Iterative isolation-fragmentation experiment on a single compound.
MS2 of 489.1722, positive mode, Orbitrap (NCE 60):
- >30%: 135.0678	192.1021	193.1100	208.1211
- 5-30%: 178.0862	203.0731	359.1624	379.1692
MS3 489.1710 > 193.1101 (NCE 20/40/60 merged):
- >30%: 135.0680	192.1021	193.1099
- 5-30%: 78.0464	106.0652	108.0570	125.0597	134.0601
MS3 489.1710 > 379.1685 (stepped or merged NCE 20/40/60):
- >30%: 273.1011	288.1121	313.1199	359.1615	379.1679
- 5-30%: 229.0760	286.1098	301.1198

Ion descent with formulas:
C22H26FN6O4S+ -(C2H6O3S)-> C20H20FN6O+
{"adduct": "[M+H]+", "formula": "C22H25FN6O4S", "smiles": "COc1cc(N2CCOCC2)ccc1Nc1ncc(F)c(Nc2ccccc2NS(C)(=O)=O)n1"}
